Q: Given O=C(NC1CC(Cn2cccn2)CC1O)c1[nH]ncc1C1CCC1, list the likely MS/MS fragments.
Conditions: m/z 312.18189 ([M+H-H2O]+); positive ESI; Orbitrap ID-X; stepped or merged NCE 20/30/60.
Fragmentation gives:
m/z: 312.18230, 244.14513, 166.09803, 149.07131, 147.09171, 131.08560, 119.06020, 96.08068, 95.04881, 94.06473, 91.05384, 84.08060, 79.05401, 69.04457
rel_int: 0.96, 0.08, 0.05, 0.04, 0.71, 0.07, 0.05, 0.22, 0.16, 0.06, 0.07, 0.07, 1.00, 0.87
